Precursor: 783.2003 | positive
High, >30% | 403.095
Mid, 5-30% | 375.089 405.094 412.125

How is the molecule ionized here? [2M+Na]+
Exact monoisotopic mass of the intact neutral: 380.1055
Which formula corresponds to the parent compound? C18H16N6O2S
How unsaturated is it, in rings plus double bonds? 14
Assigned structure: COc1ccccc1CNC(=O)CSc1nc2ccccc2c2nnnn12
MS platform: Bruker timsTOF Pro 2
Energy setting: 20 eV
CCS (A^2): 261.5
